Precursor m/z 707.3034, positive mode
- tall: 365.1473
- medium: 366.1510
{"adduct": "[2M+Na]+", "formula": "C19H22N2O4", "fragments": "365.1473 C19H22N2NaO4+", "rdbe": "10", "instrument": "Bruker timsTOF Pro 2", "collision_energy": "20 eV", "ccs": "255.8"}
